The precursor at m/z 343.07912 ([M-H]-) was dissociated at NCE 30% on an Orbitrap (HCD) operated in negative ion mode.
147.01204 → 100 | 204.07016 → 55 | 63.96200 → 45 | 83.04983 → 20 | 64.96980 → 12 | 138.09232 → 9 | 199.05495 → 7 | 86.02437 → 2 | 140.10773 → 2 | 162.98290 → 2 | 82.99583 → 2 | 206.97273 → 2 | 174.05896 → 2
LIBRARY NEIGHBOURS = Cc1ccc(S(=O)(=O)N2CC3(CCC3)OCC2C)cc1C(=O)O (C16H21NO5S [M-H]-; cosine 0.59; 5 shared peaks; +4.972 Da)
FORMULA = C14H20N2O4S2
PRECURSOR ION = C14H19N2O4S2-
SMILES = O=C(NCc1cccs1)N1CCOC2(CCS(=O)(=O)CC2)C1
